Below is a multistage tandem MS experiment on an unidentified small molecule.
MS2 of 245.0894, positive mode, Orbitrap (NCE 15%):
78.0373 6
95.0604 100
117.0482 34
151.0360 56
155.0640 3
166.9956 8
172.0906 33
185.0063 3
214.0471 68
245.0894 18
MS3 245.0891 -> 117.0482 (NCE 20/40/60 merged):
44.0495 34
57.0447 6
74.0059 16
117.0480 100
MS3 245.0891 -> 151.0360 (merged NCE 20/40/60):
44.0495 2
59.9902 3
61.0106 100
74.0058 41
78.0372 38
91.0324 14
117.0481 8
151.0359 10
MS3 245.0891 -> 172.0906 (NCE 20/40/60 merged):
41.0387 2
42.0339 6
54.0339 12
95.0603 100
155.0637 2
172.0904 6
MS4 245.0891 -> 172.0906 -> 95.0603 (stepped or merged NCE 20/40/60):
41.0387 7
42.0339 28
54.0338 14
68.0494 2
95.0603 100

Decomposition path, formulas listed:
C9H17N4S2+ -(C5H8N2S)-> C4H9N2S+
C9H17N4S2+ -(C5H6N2)-> C4H11N2S2+
C9H17N4S2+ -(C2H3NS)-> C7H14N3S+ -(C2H7NS)-> C5H7N2+
Adduct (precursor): [M+H]+. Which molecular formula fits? C9H16N4S2. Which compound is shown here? Metiamide. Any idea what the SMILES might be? CN=C(S)NCCSCc1nc[nH]c1C.
